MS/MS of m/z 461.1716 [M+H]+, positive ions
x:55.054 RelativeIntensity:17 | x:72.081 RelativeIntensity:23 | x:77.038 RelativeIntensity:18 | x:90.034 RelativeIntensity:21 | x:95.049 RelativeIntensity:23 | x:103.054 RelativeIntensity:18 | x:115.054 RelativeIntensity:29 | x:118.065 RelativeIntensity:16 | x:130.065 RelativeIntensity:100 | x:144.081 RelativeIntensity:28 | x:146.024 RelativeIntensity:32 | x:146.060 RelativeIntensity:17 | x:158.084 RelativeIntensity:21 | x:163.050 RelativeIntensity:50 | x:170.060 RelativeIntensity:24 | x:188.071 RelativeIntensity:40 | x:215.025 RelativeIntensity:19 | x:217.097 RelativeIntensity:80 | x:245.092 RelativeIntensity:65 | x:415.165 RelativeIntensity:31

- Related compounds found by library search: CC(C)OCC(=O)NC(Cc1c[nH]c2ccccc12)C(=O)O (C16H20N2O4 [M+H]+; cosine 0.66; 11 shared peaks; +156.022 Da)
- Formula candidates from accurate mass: C26H24N2O6 (+1.9 ppm), C11H28F4N8O3S2 (-4.1 ppm), C13H26F2N8O6S (-4.5 ppm); 142 CHNOPSFCl formulas within 5 ppm
- Neutral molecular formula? C26H24N2O6
- State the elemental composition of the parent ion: C26H25N2O6+
- Exercise: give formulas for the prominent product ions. 415.165 C25H23N2O4+, 245.092 C13H13N2O3+, 217.097 C12H13N2O2+, 188.071 C11H10NO2+, 170.060 C11H8NO+, 144.081 C10H10N+, 130.065 C9H8N+, 115.054 C9H7+
- What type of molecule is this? Organic acids and derivatives / Carboxylic acids and derivatives
- Molecular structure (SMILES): O=C(COc1ccc2c3c(c(=O)oc2c1)CCCC3)NC(Cc1c[nH]c2ccccc12)C(=O)O
- Which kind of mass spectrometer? Orbitrap ID-X, MSn scans merged into one pseudo-MS2
- Collision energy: merged NCE 20/30/40/60
